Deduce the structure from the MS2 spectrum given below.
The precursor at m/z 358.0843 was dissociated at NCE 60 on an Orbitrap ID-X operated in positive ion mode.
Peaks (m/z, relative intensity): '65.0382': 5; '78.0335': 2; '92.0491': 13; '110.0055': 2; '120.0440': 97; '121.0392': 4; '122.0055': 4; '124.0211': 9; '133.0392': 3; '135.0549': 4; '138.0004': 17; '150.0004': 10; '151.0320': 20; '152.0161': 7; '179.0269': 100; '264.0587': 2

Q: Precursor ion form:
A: [M+H]+
Q: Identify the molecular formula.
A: C17H15N3O4S
Q: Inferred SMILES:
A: COC(=O)c1ccccc1NC(=O)CSc1[nH]c(=O)cc(C)c1C#N
Q: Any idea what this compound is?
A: methyl 2-({[(3-cyano-4-methyl-6-oxo-1,6-dihydro-2-pyridinyl)sulfanyl]acetyl}amino)benzoate
